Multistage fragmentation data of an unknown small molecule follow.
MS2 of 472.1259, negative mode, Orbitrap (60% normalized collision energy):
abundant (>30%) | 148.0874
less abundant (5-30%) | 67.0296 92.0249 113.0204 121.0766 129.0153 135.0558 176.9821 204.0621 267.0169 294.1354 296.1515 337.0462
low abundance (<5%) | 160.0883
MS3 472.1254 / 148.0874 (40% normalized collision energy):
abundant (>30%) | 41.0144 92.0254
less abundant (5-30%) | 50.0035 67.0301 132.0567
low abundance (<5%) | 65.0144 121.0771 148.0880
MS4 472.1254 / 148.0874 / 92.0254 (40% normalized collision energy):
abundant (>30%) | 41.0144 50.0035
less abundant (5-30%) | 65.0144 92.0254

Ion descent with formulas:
C22H20F2N5O3S-, minus C14H10F2N2O3S gives C8H10N3-, minus C4H8 gives C4H2N3-
Ionized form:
[M-H]-
Composition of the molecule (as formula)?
C22H21F2N5O3S
Proposed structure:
Nc1nccc(C2CCCN(C(=O)c3cccc(NS(=O)(=O)c4ccc(F)c(F)c4)c3)C2)n1
